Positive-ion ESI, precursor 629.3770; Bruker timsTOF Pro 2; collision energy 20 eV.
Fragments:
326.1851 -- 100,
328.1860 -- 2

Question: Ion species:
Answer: [2M+Na]+
Question: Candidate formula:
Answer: C17H25N3O2
